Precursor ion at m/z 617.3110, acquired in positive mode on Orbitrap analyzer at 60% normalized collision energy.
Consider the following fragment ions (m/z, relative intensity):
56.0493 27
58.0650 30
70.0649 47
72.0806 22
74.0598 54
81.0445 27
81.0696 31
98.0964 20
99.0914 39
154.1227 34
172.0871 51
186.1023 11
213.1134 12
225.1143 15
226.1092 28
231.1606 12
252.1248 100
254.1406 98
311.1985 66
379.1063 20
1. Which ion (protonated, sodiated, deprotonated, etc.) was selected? [M+H]+
2. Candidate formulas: C33H41ClN8O2 (-0.6 ppm), C23H38F6N10O3 (+0.8 ppm), C26H46ClF4N6O2P (-1.2 ppm), C35H50Cl2N2OS (+2.6 ppm), C31H42F2N6O3S (+4.9 ppm); 253 CHNOPSFCl formulas within 5 ppm
3. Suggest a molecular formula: C33H41ClN8O2
4. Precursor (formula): C33H42ClN8O2+
5. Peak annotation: 311.1985 C17H23N6+, 254.1406 C14H16N5+, 252.1248 C14H14N5+
6. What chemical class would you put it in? Organoheterocyclic compounds > Diazinanes > Piperazines
7. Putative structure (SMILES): CCC(=O)NC1CCC(N2C(=O)N(c3ccccc3Cl)Cc3cnc(Nc4ccc(N5CCN(C)CC5)c(C)c4)nc32)CC1
